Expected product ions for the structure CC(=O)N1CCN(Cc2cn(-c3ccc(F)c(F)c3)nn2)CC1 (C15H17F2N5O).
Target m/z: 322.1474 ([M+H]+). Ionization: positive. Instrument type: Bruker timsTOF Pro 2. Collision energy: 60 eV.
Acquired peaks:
87.0927|17(C4H11N2+) 98.0160|18 99.0238|84 99.0929|23(C5H11N2+) 113.0209|34(C6H3F2+) 119.0303|100 126.0345|59 146.0411|42 147.0373|22 154.0410|17 164.0312|35 166.0472|61
